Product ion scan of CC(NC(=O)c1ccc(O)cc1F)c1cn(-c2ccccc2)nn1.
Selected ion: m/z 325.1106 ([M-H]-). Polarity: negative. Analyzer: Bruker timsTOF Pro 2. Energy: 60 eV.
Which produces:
159.0927 6
157.0764 6 C10H9N2-
154.0306 3 C7H5FNO2-
143.0615 7 C9H7N2-
136.0205 71 C7H3FNO-
135.0252 2
132.0453 3 C8H6NO-
118.0664 12 C8H8N-
116.0513 20
116.0145 13 C7H2NO-
111.0250 95 C6H4FO-
110.0170 13
92.0500 100 C6H6N-
91.0183 15 C6H3O-
90.0350 4 C6H4N-
89.0024 2 C6HO-
88.0187 7 C6H2N-
